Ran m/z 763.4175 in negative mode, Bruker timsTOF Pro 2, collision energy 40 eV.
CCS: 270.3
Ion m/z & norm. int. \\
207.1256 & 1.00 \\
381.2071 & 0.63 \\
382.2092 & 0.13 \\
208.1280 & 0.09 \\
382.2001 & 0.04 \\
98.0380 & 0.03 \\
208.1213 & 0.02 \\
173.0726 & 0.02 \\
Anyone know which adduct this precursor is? [2M-H]-
Top-ranked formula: C20H26N6O2
MS2 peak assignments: 207.1256 C10H15N4O-
Can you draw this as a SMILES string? Cn1c(C2C(C3CC3)CCN2C(=O)NCc2ccnc(C3CC3)c2)n[nH]c1=O
